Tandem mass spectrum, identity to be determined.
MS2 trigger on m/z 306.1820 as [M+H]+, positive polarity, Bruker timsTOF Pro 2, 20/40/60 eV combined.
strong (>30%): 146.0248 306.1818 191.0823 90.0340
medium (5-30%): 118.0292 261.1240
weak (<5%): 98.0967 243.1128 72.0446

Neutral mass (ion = [M+H]+): 306.1820 - 1.0073 = 305.1747 Da.
There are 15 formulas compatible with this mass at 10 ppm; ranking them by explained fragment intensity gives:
C16H23N3O3 +2.6 ppm, 99%
C9H23N9OS +0.3 ppm, 73%
C11H24ClN7O +5.4 ppm, 72%
C13H24FN3O4 -1.2 ppm, 55%
C14H28NO4P -2.9 ppm, 31%
The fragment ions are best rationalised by C16H23N3O3 (delta +2.6 ppm, RDBE 7).
Sub-formulas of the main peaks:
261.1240 C14H17N2O3+, loss of dimethylamine or ethylamine (C2H7N)
191.0823 C10H11N2O2+, loss of C6H13NO
146.0248 C8H4NO2+, loss of C8H20N2O
118.0292 C7H4NO+, loss of C9H20N2O2
98.0967 C6H12N+, loss of C10H12N2O3
90.0340 C6H4N+, loss of C10H20N2O3
Annotated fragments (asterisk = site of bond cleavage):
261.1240 *C(=O)Nc1cccc(C(=O)N2CC(O)C(C)(C)C2)c1
191.0823 *C(=O)c1cccc(NC(=O)N(C)C)c1
146.0248 *C(=O)Nc1cccc(C(*)=O)c1
98.0967 *C1CN(*)CC1(C)C
These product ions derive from CN(C)C(=O)Nc1cccc(C(=O)N2CC(O)C(C)(C)C2)c1, molecular formula C16H23N3O3.
